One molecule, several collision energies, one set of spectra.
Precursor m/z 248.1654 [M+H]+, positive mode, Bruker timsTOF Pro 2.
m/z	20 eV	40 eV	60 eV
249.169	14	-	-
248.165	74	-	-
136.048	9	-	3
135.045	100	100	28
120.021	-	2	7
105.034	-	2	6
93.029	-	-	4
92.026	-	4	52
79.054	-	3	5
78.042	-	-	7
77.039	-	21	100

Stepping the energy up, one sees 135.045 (C8H7O2+) lose its lead to 77.039 (C6H5+).
FRAGMENTS	135.045 C8H7O2+; 92.026 C6H4O+; 77.039 C6H5+
FORMULA	C15H21NO2
SMILES	COc1ccccc1C(=O)NCC1CCCCC1
